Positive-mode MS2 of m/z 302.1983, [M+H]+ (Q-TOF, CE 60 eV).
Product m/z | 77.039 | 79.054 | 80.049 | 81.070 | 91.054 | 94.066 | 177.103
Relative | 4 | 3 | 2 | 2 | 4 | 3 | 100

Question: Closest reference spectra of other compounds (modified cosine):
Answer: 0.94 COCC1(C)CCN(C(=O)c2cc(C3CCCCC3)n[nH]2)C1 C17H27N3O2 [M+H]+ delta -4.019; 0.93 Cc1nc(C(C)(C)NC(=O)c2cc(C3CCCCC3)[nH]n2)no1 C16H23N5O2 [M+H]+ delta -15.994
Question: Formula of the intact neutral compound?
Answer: C16H23N5O
Question: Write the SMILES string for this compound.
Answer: C1CCCC(c2cc(C(=O)Nc3cnn(C(C)C)c3)n[nH]2)C1
Question: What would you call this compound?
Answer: 3-cyclohexyl-N-[1-(propan-2-yl)-1H-pyrazol-4-yl]-1H-pyrazole-5-carboxamide
